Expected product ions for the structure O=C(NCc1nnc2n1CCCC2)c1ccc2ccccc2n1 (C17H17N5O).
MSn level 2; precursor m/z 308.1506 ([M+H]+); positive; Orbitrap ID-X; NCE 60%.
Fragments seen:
peak 82.065 I=0.09; peak 124.087 I=0.09 C6H10N3+; peak 128.049 I=0.07 C9H6N+; peak 130.065 I=0.12 C9H8N+; peak 136.087 I=1.00 C7H10N3+; peak 146.060 I=0.60; peak 174.055 I=0.06; peak 179.093 I=0.16 C8H11N4O+
